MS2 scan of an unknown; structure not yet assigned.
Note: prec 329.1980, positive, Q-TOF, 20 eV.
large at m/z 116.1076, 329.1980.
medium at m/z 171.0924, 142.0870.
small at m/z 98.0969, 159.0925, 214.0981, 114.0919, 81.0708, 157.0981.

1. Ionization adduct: [M+H]+
2. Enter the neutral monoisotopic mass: 328.1899
3. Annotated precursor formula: C18H25N4O2+
4. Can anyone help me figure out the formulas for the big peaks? 171.0924 C11H11N2+, 142.0870 C7H12NO2+, 116.1076 C6H14NO+
5. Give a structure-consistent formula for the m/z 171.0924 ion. C11H11N2+
6. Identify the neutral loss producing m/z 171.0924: C7H14N2O2
7. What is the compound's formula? C18H24N4O2
8. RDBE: 9
9. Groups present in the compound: alcohol, urea, benzene ring, pyrrolidine, pyrazole
10. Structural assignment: CC1CN(C(=O)NCc2cccc(-c3cnn(C)c3)c2)CC1CO
